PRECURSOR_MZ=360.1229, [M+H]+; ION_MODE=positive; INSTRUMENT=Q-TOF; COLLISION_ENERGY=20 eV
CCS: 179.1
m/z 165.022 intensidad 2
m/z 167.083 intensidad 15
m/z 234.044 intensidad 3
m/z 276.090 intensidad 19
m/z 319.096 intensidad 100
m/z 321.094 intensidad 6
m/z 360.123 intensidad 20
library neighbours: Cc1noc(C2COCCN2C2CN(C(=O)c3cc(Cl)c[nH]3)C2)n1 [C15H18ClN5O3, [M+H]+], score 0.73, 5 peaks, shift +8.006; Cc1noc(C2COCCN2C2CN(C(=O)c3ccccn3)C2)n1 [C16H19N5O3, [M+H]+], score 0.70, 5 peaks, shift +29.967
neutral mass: 359.1149
formula: C17H18ClN5O2
rdbe: 11
smiles: C1CN(C2CN(c3cccc(Cl)c3C#N)C2)C(c2nc(C)no2)CO1
